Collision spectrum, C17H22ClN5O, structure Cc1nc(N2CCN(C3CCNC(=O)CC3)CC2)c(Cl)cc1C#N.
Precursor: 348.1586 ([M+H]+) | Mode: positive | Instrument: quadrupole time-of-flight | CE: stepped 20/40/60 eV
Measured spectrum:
	94.065 : 31 (C6H8N+)
	112.076 : 460 (C6H10NO+)
	155.119 : 22 (C8H15N2O+)
	167.038 : 29 (C8H8ClN2+)
	194.049 : 293 (C9H9ClN3+)
	220.064 : 37 (C11H11ClN3+)
	237.091 : 136 (C11H14ClN4+)
	319.133 : 80 (C16H20ClN4O+)
	348.159 : 1000 (C17H23ClN5O+)
Collision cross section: 185.4
